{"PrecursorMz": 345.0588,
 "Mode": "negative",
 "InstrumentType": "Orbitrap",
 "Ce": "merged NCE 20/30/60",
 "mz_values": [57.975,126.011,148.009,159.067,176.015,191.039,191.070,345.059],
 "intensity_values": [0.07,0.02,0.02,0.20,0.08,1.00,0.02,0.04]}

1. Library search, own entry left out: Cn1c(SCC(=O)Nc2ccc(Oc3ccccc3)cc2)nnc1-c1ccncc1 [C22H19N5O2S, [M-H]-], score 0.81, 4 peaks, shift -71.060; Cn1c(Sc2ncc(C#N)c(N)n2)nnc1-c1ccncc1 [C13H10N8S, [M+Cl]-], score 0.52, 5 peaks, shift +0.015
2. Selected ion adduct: [M-H]-
3. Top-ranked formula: C14H14N6OS2
4. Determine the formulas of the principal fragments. 191.039 C8H7N4S-, 159.067 C8H7N4-
5. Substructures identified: amide; thioether; pyridine; thiazole
6. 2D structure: CC(=O)Nc1nc(CSc2nnc(-c3ccncc3)n2C)cs1
